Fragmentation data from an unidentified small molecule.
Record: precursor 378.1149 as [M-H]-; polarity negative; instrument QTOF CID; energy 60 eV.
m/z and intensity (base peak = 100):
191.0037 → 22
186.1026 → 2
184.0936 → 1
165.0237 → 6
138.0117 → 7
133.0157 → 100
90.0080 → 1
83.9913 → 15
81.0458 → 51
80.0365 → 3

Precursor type [M-H]-; M(neutral) = 378.1149 + 1.0073 = 379.1222 Da.
Mass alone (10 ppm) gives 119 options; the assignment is C18H17N7OS, error +1.7 ppm, RDBE 14.
Fragments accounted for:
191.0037 C7H3N4OS-, loss of C11H13N3
165.0237 C6H5N4S-, loss of C12H11N3O
83.9913 C3H2NS-, loss of C15H14N6O
81.0458 C4H5N2-, loss of C14H11N5OS
Which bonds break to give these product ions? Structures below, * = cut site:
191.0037 *C(=O)Nc1c[nH]nc1-c1nccs1
165.0237 *Nc1c[nH]nc1-c1nccs1
83.9913 *c1nccs1
81.0458 *Cc1cc[nH]n1
What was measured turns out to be O=C(Nc1c[nH]nc1-c1nccs1)N(Cc1ccccc1)Cc1cc[nH]n1, i.e. C18H17N7OS.
